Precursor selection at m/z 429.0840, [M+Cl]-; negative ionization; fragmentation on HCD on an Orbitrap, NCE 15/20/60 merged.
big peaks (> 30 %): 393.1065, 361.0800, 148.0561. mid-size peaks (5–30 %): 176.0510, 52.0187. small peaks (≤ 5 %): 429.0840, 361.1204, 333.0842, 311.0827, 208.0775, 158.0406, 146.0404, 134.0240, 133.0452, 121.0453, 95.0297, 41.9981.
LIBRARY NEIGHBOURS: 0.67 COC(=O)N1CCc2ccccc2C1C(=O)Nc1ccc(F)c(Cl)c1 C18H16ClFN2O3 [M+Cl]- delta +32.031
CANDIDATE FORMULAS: C19H17F3N2O4 (+1.4 ppm), C13H21F2N6O2PS (-1.6 ppm), C20H13F3N6 (-2.0 ppm), C13H19FN4O9 (+2.5 ppm); 91 CHNOPSFCl formulas within 5 ppm
FORMULA: C19H17F3N2O4
FRAGMENTS: 393.1065 C19H16F3N2O4-; 361.0800 C18H12F3N2O3-; 208.0775 C11H11FNO2-; 148.0561 C9H7FN-; 133.0452 C9H6F-; 52.0187 C3H2N-
SMILES: COC(=O)N1CCc2ccc(F)cc2C1C(=O)Nc1cccc(OC(F)F)c1
